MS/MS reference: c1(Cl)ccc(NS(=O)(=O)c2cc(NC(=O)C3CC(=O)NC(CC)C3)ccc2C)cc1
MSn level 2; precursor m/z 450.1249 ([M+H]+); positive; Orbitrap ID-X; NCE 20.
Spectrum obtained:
83.085 2 [C6H11+]; 126.091 2 [C7H12NO+]; 127.018 15 [C9H3O+]; 154.086 100 [C8H12NO2+]; 259.145 5
450.127 5
